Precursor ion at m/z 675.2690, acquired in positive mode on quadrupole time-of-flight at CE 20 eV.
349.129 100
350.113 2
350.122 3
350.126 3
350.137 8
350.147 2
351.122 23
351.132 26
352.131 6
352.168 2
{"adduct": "[2M+Na]+", "formula": "C16H23ClN2O3", "rdbe": "6"}
